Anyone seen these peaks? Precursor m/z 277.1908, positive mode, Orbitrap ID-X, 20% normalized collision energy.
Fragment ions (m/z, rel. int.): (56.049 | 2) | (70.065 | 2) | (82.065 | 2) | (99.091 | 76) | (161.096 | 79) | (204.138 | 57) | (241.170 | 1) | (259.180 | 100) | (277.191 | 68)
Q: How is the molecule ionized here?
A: [M+H]+
Q: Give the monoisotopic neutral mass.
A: 276.1838
Q: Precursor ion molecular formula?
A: C16H25N2O2+
Q: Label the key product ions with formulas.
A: 259.180 C16H23N2O+, 161.096 C11H13O+, 99.091 C5H11N2+
Q: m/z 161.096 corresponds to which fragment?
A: C11H13O+
Q: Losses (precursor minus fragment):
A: H2O (water) to 259.180
Q: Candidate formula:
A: C16H24N2O2
Q: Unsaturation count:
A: 6
Q: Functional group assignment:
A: amide, alcohol, secondary amine, benzene ring
Q: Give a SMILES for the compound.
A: c1(C(C)(C)C)ccc(C(=O)N2CCNCC(O)C2)cc1
